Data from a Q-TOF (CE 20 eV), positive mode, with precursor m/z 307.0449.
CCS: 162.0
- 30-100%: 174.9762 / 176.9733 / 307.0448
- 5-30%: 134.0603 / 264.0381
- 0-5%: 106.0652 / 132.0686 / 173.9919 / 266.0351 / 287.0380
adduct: [M+H]+
neutral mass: 306.0371
precursor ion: C15H10ClF2N2O+
formula: C15H9ClF2N2O
smiles: N#CCc1ccccc1NC(=O)c1cc(F)c(F)cc1Cl
name: 2-chloro-N-[2-(cyanomethyl)phenyl]-4,5-difluorobenzamide
